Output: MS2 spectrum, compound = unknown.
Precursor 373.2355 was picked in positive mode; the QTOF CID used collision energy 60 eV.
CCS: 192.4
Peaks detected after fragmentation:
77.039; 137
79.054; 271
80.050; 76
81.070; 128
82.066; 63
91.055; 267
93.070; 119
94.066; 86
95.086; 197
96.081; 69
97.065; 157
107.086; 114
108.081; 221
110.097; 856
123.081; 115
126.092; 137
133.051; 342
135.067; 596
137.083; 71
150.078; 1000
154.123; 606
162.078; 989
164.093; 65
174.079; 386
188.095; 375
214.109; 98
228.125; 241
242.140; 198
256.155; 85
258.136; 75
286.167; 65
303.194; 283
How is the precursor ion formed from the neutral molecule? [M+H]+. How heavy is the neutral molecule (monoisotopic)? 372.2274. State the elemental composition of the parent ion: C19H29N6O2+. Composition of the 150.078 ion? C6H8N5+. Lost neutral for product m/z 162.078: C12H21NO2. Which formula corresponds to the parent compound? C19H28N6O2. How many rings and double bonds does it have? 9. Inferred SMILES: CC(C)C(=O)N1CC(CNc2ncnc3c2cnn3C)C2(CCOCC2)C1.
